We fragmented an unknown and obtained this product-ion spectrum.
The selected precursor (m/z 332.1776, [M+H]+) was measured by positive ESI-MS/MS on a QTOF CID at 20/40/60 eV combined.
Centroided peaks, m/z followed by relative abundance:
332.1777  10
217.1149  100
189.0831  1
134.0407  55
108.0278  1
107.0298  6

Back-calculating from [M+H]+, 332.1776 - 1.0073 yields a neutral mass of 331.1703 Da.
Mass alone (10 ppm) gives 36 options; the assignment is C18H22FN3O2, error +2.2 ppm, RDBE 9.
Interpreting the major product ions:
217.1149 C13H14FN2+, loss of C5H9NO2
134.0407 C8H5FN+, loss of C10H18N2O2
107.0298 C7H4F+, loss of C11H19N3O2
Assign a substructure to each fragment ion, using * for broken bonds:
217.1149 *C1CCCCN1Cc1ccc(C#N)c(F)c1
134.0407 *Cc1ccc(C#N)c(F)c1
107.0298 *Cc1ccc(*)c(F)c1
So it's c1cc(CN2CCCCC2C(=O)N2CCOCC2)cc(F)c1C#N, which fits C18H22FN3O2.
